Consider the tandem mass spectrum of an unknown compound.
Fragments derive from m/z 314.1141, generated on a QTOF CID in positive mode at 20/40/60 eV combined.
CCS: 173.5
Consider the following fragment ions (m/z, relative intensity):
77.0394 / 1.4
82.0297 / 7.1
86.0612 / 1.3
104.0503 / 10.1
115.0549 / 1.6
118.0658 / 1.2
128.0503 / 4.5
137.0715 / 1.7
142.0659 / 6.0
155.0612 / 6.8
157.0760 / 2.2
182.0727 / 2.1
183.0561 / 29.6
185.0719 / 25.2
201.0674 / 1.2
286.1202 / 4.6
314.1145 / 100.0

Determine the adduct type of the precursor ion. [M+H]+. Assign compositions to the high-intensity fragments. 286.1202 C15H16N3O3+, 185.0719 C11H9N2O+, 183.0561 C11H7N2O+, 155.0612 C10H7N2+, 82.0297 C4H4NO+. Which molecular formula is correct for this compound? C16H15N3O4. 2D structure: O=C(O)C1CN(C(=O)c2cnc(-c3ccccc3)nc2)CCO1.
